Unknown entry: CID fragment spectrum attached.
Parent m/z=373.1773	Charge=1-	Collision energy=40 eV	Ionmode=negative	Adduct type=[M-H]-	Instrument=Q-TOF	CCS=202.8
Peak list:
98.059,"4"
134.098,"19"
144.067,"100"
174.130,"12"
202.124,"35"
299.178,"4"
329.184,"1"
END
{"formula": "C20H26N2O5", "smiles": "CC(C)c1ccc(N2CCC(C(=O)N3CCOC(CC(=O)O)C3)C2=O)cc1", "name": "2-(4-{2-oxo-1-[4-(propan-2-yl)phenyl]pyrrolidine-3-carbonyl}morpholin-2-yl)acetic acid"}
